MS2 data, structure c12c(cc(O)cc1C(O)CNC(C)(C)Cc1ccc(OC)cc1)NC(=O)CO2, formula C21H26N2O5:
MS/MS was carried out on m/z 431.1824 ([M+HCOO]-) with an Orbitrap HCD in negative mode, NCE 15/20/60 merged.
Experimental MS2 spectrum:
- tall (over 30%): 385.1757 [C21H25N2O5-]
- medium (5 to 30%): 151.0267 [C7H5NO3-]	152.0345 [C7H6NO3-]	164.0346 [C8H6NO3-]	175.0266 [C9H5NO3-]	190.0500 [C10H8NO3-]	192.0293 [C9H6NO4-]	206.0449 [C10H8NO4-]	343.1652 [C19H23N2O4-]
- short (up to 5%): 106.0418 [C7H6O-]	108.0211 [C6H4O2-]	123.0320 [C6H5NO2-]	124.0159	124.0397 [C6H6NO2-]	134.0241 [C7H4NO2-]	134.0479 [C7H6N2O-]	136.0397 [C7H6NO2-]	217.0972 [C12H13N2O2-]
